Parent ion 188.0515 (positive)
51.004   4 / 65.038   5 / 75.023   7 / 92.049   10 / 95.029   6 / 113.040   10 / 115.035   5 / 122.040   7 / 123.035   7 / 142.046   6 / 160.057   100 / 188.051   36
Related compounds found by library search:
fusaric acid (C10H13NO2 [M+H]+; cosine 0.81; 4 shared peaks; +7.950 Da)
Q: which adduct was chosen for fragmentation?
[M+H]+
Give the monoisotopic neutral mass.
187.0445
Neutral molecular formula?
C8H7F2NO2
Precursor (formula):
C8H8F2NO2+
Which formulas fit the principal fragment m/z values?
160.057 C7H8F2NO+, 142.046 C7H6F2N+, 122.040 C7H5FN+, 92.049 C6H6N+, 75.023 C6H3+, 51.004 CHF2+
What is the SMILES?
Cc1cc(C(=O)O)ncc1C(F)F
Instrument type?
Orbitrap ID-X, MSn scans merged into one pseudo-MS2
Which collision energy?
NCE 20/30/40/60 merged
